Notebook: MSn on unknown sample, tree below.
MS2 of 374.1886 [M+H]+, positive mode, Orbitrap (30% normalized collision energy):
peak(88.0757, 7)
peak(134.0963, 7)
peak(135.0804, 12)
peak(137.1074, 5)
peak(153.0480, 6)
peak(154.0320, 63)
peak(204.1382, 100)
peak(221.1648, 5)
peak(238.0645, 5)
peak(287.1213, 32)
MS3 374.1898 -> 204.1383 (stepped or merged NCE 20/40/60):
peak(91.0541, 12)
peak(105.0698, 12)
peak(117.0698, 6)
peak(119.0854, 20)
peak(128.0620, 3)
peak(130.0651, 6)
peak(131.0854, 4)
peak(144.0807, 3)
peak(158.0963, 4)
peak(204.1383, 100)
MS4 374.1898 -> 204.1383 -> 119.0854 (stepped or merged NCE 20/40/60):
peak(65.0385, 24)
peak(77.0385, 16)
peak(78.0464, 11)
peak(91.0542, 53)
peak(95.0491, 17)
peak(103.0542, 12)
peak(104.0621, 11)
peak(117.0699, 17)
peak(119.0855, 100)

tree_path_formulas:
C20H28N3O2S+ -(C7H10N2OS)-> C13H18NO+ -(C4H7NO)-> C9H11+
Formula	C20H27N3O2S
Smiles	CCc1csc(CC(=O)NC(CN2CCOCC2)c2ccc(C)cc2)n1
